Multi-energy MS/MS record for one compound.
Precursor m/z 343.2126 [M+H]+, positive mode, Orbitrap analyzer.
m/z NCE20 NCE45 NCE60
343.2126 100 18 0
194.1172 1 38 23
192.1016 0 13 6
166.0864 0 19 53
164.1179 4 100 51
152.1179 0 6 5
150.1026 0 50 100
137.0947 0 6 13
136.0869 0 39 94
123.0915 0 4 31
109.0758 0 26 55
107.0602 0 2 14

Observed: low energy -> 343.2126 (C19H27N4O2+) base peak; high energy -> 150.1026 (C8H12N3+) base peak.
{"formula": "C19H26N4O2", "smiles": "N1(c2cc(OC)cc(OC)c2)CCCN(c2cc(C)nc(C)n2)CC1"}
